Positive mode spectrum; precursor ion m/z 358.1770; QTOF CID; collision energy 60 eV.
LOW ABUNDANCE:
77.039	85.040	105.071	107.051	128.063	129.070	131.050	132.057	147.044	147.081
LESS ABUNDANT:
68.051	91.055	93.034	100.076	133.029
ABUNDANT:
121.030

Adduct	[M+H]+
Formula	C19H23N3O4
Smiles	COC1CC(c2nnc(C)o2)N(C(=O)c2ccccc2OC2CCC2)C1
